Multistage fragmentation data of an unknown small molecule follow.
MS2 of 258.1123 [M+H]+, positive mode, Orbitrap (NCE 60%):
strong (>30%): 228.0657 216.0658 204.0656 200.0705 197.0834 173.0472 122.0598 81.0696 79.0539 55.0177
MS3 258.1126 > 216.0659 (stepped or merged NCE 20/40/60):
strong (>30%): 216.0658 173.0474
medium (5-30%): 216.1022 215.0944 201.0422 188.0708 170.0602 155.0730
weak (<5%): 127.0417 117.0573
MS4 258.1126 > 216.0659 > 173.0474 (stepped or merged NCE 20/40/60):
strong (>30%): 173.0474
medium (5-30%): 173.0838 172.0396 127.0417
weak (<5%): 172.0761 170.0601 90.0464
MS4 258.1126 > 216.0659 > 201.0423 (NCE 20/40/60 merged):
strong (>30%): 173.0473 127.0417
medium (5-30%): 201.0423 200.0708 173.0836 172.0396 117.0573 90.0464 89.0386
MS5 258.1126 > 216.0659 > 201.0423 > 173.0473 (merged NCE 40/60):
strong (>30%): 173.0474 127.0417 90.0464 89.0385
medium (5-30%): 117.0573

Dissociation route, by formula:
C15H16NO3+ -(C3H6)-> C12H10NO3+ -(C2H3O)-> C10H7NO2+
C15H16NO3+ -(C3H6)-> C12H10NO3+ -(CH3)-> C11H7NO3+ -(CO)-> C10H7NO2+
Q: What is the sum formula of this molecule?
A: C15H15NO3
Q: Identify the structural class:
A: Organoheterocyclic compounds > Quinolines and derivatives > Quinolones and derivatives
Q: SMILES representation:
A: COc1ccc2[nH]c(=O)c3c(c2c1)OC(C)(C)C=C3
Q: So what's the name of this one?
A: Haplamine
